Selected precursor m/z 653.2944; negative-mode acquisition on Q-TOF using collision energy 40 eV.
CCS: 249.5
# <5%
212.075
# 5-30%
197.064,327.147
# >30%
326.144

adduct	[2M-H]-
formula	C16H25NO4S
groups	carboxylic acid, sulfonamide, benzene ring
name	2-(4-tert-butylbenzenesulfonamido)-4-methylpentanoic acid
smiles	CC(C)CC(NS(=O)(=O)c1ccc(C(C)(C)C)cc1)C(=O)O
